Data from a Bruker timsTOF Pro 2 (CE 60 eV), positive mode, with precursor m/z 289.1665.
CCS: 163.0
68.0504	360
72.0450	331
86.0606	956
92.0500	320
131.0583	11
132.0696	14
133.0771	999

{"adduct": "[M+H]+", "candidate_formulas": "C8H20N10S (-0.3 ppm), C15H20N4O2 (+2.1 ppm), C12H24ClF3N2 (+4.2 ppm), C14H25ClN2O2 (-4.3 ppm), C9H22F2N4O4 (-5.9 ppm); 15 CHNOPSFCl formulas within 10 ppm", "formula": "C15H20N4O2", "groups": "amide, alcohol, secondary amine, benzene ring, pyrrolidine, imidazole", "smiles": "Cc1nc2ccccc2n1CCNC(=O)C1CC(O)CN1", "name": "4-hydroxy-N-[2-(2-methyl-1H-1,3-benzodiazol-1-yl)ethyl]pyrrolidine-2-carboxamide"}
